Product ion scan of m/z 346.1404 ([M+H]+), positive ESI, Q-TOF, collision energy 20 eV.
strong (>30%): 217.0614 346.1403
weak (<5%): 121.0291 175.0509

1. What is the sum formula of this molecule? C17H19N3O5
2. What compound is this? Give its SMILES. Cc1nc(COc2ccccc2C(=O)N2CCC(C(=O)O)CC2)no1
